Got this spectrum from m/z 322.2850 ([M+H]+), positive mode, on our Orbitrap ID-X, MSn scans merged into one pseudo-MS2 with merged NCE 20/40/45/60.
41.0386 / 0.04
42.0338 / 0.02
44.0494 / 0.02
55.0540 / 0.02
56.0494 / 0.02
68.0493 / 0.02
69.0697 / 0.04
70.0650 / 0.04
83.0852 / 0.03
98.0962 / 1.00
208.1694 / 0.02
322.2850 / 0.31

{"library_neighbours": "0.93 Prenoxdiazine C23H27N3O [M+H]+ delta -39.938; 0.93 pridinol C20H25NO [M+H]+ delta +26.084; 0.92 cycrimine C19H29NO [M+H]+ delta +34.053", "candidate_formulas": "C19H35N3O (-0.9 ppm), C12H32FN9 (+3.9 ppm), C16H36FN3O2 (-4.5 ppm)", "formula": "C19H35N3O", "fragments": "98.0962 C6H12N+; 83.0852 C6H11+; 70.0650 C4H8N+; 69.0697 C5H9+; 41.0386 C3H5+", "smiles": "CC1CN(C)CCN1CC1CCN(C(=O)CC2CCCC2)CC1"}
